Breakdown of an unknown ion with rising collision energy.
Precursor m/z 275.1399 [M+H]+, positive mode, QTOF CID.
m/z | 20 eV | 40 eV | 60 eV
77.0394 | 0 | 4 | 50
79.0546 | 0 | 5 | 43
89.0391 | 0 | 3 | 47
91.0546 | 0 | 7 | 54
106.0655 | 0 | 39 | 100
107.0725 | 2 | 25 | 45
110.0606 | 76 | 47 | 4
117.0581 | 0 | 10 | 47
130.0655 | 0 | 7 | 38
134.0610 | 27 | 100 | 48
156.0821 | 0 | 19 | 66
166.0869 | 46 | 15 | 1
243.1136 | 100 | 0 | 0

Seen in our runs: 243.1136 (C14H15N2O2+) tops the low-energy scan, 106.0655 (C7H8N+) tops the high-energy scan.
1. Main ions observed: 243.1136 C14H15N2O2+; 166.0869 C9H12NO2+; 134.0610 C8H8NO+; 130.0655 C9H8N+; 117.0581 C8H7N+; 110.0606 C6H8NO+; 106.0655 C7H8N+; 91.0546 C7H7+
2. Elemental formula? C15H18N2O3
3. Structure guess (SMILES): COC(=O)c1ccc(NCc2c(C)noc2C)c(C)c1
